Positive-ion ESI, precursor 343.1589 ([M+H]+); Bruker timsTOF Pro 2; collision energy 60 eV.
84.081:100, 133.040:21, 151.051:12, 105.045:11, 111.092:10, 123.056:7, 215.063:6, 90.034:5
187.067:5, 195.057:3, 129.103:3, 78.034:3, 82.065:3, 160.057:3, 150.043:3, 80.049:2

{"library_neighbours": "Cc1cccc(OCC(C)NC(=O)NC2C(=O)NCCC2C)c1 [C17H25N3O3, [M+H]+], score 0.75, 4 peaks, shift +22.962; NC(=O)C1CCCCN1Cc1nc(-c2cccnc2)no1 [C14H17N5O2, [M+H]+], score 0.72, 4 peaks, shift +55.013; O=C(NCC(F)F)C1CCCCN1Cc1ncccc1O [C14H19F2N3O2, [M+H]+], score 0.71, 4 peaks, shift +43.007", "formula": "C15H20F2N4O3", "fragments": "133.040 C7H5N2O+, 123.056 C6H7N2O+, 111.092 C6H11N2+, 105.045 C6H5N2+, 84.081 C5H10N+", "smiles": "CC1CCNC(=O)C1NC(=O)NCc1ccnc(OCC(F)F)c1"}
